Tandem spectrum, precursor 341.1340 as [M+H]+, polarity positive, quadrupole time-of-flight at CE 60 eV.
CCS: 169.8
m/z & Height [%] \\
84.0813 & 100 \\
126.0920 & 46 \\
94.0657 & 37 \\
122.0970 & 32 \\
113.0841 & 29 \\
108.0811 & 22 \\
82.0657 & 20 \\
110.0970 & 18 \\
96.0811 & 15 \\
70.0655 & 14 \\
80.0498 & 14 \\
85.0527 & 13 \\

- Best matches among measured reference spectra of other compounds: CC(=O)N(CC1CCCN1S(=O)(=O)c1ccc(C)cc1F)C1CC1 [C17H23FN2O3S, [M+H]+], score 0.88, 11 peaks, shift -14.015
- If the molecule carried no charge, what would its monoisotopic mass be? 340.1257
- What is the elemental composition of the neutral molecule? C16H21FN2O3S
- Fragment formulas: 126.0920 C7H12NO+, 122.0970 C8H12N+, 113.0841 C6H11NO+, 108.0811 C7H10N+, 84.0813 C5H10N+
- Assigned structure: N1(S(=O)(=O)c2ccccc2F)CCCC1CN(C(C)=O)C1CC1
